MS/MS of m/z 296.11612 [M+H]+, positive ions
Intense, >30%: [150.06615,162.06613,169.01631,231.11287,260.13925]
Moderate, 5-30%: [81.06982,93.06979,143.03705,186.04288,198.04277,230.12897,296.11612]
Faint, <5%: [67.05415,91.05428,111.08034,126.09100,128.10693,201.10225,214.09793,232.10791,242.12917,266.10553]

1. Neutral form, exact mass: 295.1088
2. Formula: C14H18ClN3O2
3. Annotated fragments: 260.13925 C14H18N3O2+, 169.01631 C7H6ClN2O+, 150.06615 C7H8N3O+
4. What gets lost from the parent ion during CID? ClH (hydrogen chloride) to 260.13925
5. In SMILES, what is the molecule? Cc1c(Cl)cncc1NC(=O)N1CCC12CCOCC2
6. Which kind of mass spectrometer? Orbitrap ID-X
7. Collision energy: 20% (normalized)
